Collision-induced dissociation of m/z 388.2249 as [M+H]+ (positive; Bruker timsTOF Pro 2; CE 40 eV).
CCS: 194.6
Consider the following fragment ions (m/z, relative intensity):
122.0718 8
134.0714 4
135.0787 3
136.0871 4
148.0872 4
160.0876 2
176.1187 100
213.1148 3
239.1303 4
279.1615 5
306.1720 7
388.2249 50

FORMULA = C22H25N7
SMILES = n1(C2CC2)cnnc1C1CCCN(c2nc(-c3cccnc3)nc3c2CCC3)C1
